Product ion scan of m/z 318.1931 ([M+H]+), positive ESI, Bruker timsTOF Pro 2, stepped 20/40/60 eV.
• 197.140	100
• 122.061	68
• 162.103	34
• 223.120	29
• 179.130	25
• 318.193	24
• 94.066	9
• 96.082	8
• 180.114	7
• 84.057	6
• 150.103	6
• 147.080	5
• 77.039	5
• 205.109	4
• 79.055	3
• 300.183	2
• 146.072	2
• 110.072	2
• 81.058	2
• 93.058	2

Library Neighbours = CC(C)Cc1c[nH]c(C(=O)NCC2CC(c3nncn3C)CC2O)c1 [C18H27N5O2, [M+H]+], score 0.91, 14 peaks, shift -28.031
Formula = C16H23N5O2
Precursor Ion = C16H24N5O2+
Smiles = Cc1cc(C)c(C(=O)NCC2CC(c3nncn3C)CC2O)[nH]1
